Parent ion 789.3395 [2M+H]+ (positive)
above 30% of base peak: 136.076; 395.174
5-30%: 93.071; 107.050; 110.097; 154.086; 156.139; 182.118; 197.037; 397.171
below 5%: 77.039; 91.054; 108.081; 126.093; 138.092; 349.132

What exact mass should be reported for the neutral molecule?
394.1659
Formula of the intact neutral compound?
C20H27ClN2O4
Formula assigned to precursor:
C40H55Cl2N4O8+
Structure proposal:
CCOC1CC2(CCN(C(=O)NCCc3cc(Cl)c4c(c3)OCCO4)C2)C1
What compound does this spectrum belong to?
N-[2-(8-chloro-2,3-dihydro-1,4-benzodioxin-6-yl)ethyl]-2-ethoxy-6-azaspiro[3.4]octane-6-carboxamide
MS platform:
Bruker timsTOF Pro 2
CE:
60 eV
Collision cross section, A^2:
276.8
